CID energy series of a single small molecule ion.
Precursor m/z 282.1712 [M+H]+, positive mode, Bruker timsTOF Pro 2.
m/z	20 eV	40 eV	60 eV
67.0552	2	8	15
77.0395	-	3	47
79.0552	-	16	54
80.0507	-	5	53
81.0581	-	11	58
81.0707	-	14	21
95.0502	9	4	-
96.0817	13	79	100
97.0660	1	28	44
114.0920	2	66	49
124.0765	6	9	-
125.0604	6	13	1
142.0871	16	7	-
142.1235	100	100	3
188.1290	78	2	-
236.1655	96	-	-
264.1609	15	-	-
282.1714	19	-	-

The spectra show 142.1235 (C8H16NO+) as the strongest signal at low energy, with 96.0817 (C6H10N+) taking its place at high energy.
Fragments: 264.1609 C15H22NO3+, 236.1655 C14H22NO2+, 188.1290 C9H18NO3+, 142.1235 C8H16NO+, 142.0871 C7H12NO2+, 125.0604 C7H9O2+, 114.0920 C6H12NO+, 97.0660 C6H9O+
Formula: C15H23NO4
Smiles: CCOC1CC(NC(=O)C2CC=CC2)(C(=O)O)C1(C)C
